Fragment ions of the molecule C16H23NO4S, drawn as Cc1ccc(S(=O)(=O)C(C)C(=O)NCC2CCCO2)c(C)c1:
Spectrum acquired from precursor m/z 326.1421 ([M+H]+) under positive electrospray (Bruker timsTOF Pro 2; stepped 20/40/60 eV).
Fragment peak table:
> 30 %: 326.1423 [C16H24NO4S+],105.0706 [C8H9+],85.0650 [C5H9O+],242.0846 [C11H16NO3S+]. 5–30 %: 84.0571 [C5H8O+],133.0653,102.0920 [C5H12NO+],133.1019,225.0577 [C11H13O3S+],169.0322 [C8H9O2S+],77.0389 [C6H5+],79.0546,308.1317 [C16H22NO3S+],103.0549 [C8H7+],67.0544 [C5H7+],153.0377 [C8H9OS+],157.1101 [C8H15NO2+],91.0549 [C7H7+].
CCS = 174.0
